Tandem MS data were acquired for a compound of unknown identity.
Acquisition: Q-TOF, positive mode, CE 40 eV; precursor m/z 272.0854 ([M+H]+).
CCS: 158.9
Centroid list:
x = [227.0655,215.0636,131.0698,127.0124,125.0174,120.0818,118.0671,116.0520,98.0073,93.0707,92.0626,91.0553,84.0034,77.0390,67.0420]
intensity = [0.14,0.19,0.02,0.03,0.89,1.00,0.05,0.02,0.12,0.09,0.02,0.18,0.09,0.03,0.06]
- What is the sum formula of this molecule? C14H13N3OS
- Translate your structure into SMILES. Cc1ccc(NCc2nc(-c3cccs3)no2)cc1
